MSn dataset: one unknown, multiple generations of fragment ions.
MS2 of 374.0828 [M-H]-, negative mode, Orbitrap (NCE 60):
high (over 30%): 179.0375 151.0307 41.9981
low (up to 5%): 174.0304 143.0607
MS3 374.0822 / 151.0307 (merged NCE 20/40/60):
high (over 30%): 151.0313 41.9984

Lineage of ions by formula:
C17H14ClFN5O2-, minus C7H11ClFN3O2 gives C10H3N2-
{"formula": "C17H15ClFN5O2", "smiles": "CCc1nc2ccc(Cl)cn2c1C(=O)Nc1ccc(F)c(NC(N)=O)c1"}
